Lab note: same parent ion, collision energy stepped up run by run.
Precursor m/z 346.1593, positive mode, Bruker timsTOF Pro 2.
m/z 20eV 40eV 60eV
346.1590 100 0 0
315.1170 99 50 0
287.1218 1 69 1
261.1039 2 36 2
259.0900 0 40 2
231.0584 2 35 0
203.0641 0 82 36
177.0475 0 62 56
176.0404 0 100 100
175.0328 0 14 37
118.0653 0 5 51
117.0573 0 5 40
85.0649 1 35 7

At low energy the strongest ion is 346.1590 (C18H24N3O2S+), but at high energy 176.0404 (C9H8N2S+) outgrows it.
Adduct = [M+H]+
Fragments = 315.1170 C17H19N2O2S+; 287.1218 C16H19N2OS+; 259.0900 C14H15N2OS+; 231.0584 C12H11N2OS+; 203.0641 C11H11N2S+; 177.0475 C9H9N2S+; 176.0404 C9H8N2S+; 175.0328 C9H7N2S+
Formula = C18H23N3O2S
Name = N-methyl-2-({1-[(oxolan-2-yl)methyl]-5-phenyl-1H-imidazol-2-yl}sulfanyl)propanamide
Smiles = CNC(=O)C(C)Sc1ncc(-c2ccccc2)n1CC1CCCO1
